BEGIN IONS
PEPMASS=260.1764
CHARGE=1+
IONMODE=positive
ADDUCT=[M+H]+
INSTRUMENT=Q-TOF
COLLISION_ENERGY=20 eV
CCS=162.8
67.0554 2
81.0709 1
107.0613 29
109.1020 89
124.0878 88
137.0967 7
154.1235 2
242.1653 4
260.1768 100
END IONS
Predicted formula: C15H21N3O
Structure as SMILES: C1(C(=O)NC(C)c2cnccn2)CCC2(CC1)CC2
